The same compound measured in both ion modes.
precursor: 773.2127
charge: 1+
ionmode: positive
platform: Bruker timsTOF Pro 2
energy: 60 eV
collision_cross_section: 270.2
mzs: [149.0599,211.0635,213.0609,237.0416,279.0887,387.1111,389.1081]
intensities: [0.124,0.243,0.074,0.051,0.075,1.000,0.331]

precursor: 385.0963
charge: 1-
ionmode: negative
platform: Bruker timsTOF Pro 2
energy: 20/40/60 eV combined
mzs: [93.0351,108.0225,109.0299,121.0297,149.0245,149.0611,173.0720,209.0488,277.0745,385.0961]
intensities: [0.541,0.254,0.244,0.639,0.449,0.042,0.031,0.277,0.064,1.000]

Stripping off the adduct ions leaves 386.1027 from 773.2127 as [2M+H]+, 386.1036 from 385.0963 as [M-H]-.
What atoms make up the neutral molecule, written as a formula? C20H19ClN2O4. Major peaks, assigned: from the [2M+H]+ precursor, 387.1111 C20H20ClN2O4+; 279.0887 C14H16ClN2O2+; 211.0635 C10H12ClN2O+; 149.0599 C9H9O2+. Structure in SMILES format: C1(=O)CCCN1c1ccc(NC(=O)C2Oc3ccccc3OC2C)cc1Cl.
